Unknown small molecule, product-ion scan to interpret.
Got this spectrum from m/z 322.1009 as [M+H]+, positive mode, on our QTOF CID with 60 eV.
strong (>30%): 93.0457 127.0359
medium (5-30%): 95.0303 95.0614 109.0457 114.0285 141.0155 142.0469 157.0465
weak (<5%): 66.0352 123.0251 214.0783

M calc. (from [M+H]+): 322.1009 - 1.0073 = 321.0936 Da
10 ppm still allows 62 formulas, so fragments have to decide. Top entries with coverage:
C12H14F3N3O4 -0.1 ppm, 100%
C8H13F2N9OS +1.4 ppm, 100%
C15H13F2N3O3 +3.5 ppm, 100%
Coverage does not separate C15H13F2N3O3 from C12H14F3N3O4; the formula is C15H13F2N3O3 (+3.5 ppm, RDBE 10).
Assigned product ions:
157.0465 C8H7F2O+, loss of C7H7N3O2
142.0469 C7H6F2N+, loss of C8H8N2O3
141.0155 C7H3F2O+, loss of C8H11N3O2
127.0359 C7H5F2+, loss of C8H9N3O3
Fragment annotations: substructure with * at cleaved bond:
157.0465 *C(=O)C(*)c1cc(F)ccc1F
142.0469 *NC(*)c1cc(F)ccc1F
127.0359 *C(*)c1cc(F)ccc1F
All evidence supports C15H13F2N3O3 with the connectivity COC(=O)C(NC(=O)c1cnc(C)cn1)c1cc(F)ccc1F.
